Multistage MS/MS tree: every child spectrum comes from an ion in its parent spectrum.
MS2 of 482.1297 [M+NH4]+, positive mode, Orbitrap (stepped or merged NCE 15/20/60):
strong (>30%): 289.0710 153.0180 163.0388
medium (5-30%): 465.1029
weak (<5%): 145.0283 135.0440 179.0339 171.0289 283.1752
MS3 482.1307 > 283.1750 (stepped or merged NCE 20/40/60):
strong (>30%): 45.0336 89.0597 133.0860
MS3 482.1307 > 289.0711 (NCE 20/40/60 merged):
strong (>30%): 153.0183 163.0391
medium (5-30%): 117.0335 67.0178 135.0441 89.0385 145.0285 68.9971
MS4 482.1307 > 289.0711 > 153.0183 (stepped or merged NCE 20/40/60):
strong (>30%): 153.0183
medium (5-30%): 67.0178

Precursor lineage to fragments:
C21H24NO12+ -(C6H11NO6)-> C15H13O6+ -(C8H8O2)-> C7H5O4+
1. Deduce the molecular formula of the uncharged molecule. C21H20O12
2. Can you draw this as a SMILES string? O=C1CC(c2ccc(O)c(O)c2)Oc2cc(OC3OC(C(=O)O)C(O)C(O)C3O)cc(O)c21
3. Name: Eriodictyol 7-O-glucuronide
